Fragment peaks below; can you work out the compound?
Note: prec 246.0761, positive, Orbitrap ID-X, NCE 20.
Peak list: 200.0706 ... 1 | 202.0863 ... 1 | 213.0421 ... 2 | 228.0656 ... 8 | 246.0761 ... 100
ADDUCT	[M+H]+
FORMULA	C13H11NO4
SMILES	COc1ccccc1-n1cc(C(=O)O)ccc1=O
